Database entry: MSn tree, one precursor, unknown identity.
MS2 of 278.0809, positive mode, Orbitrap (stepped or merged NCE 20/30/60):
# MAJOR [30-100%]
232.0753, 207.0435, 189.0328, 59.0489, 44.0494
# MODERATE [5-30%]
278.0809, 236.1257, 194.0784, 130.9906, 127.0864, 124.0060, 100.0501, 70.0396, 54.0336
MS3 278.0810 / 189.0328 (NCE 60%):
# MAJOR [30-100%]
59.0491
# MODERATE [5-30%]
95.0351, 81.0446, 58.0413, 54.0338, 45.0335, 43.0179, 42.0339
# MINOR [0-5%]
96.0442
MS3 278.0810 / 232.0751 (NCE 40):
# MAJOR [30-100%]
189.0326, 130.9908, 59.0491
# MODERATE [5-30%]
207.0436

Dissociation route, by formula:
C9H16N3O5S+, minus C3H7NO2 gives C6H9N2O3S+
C9H16N3O5S+, minus CH2O2 gives C8H14N3O3S+
Note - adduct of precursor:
[M+H]+
What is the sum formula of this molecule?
C9H15N3O5S
Give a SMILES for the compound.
COCCn1cc(S(=O)(=O)N(C)CC(=O)O)cn1
